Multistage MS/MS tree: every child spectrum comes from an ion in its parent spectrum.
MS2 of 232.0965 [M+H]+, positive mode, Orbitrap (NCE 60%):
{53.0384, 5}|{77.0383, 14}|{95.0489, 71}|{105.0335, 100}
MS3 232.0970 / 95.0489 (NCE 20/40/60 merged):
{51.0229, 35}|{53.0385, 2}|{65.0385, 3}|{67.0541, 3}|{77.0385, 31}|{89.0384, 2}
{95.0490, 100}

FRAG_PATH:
C13H14NO3+, minus C7H7NO2 gives C6H7O+
Formula	C13H13NO3
Smiles	O=C(c1ccccc1)N1CC2CC1(C(=O)O)C2
